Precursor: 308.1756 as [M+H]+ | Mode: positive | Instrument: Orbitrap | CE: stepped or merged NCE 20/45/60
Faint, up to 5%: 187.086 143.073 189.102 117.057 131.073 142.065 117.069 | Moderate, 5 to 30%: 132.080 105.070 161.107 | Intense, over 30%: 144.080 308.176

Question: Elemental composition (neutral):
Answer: C19H21N3O
Question: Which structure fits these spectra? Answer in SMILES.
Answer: CC(NC(=O)N1CCC2Cc3ncccc3C21)c1ccccc1
